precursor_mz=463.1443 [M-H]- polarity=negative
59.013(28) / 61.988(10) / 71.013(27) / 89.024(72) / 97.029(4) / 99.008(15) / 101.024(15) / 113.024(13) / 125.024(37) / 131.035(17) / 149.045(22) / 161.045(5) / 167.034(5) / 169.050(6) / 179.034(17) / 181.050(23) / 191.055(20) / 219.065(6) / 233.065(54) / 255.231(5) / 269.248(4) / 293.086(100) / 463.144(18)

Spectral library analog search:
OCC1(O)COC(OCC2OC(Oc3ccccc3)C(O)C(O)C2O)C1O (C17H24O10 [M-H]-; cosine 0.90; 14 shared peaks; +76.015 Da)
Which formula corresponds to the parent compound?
C19H28O13
Fragment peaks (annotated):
293.086 C11H17O9-, 233.065 C9H13O7-, 125.024 C6H5O3-, 89.024 C3H5O3-, 59.013 C2H3O2-
Structure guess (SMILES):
COc1cc(OC2OC(COC3OCC(O)(CO)C3O)C(O)C(O)C2O)cc(OC)c1O
Which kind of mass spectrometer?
Orbitrap ID-X
CE:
NCE 20
